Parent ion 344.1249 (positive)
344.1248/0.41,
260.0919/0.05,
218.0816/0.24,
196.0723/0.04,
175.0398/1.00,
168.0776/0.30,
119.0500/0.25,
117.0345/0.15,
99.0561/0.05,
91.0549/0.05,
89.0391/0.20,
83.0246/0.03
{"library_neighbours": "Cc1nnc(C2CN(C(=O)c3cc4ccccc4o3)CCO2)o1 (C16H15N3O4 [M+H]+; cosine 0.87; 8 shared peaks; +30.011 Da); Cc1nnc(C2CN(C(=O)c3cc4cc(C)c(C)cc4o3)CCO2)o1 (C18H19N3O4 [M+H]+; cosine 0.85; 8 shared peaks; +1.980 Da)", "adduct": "[M+H]+", "formula": "C17H17N3O5", "name": "4-(7-methoxy-1-benzofuran-2-carbonyl)-2-(5-methyl-1,3,4-oxadiazol-2-yl)morpholine", "smiles": "COc1cccc2cc(C(=O)N3CCOC(c4nnc(C)o4)C3)oc12", "instrument": "Bruker timsTOF Pro 2", "collision_energy": "20/40/60 eV combined", "ccs": "179.5"}
